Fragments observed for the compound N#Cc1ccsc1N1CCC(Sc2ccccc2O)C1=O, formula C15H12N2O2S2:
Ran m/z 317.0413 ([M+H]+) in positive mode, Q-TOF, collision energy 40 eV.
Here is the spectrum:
# up to 5%
189.011 [C9H5N2OS+]	153.037 [C8H9OS+]	130.053	119.061
# 5 to 30%
163.033 [C8H7N2S+]	136.022 [C7H6NS+]	135.002 [C6H3N2S+]	110.006 [C5H4NS+]
# over 30%
192.036 [C9H8N2OS+]	191.028 [C9H7N2OS+]	149.989 [C6H2N2OS+]	137.018 [C6H5N2S+]
